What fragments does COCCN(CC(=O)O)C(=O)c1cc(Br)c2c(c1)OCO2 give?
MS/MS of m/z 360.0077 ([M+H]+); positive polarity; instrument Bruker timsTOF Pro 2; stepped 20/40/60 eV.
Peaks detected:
# intense (above 30% of base peak)
226.9343 [C8H4BrO3+]
# moderate (5-30%)
142.9498 [C5H4Br+]	198.9396 [C7H4BrO2+]	327.9825 [C12H11BrNO5+]
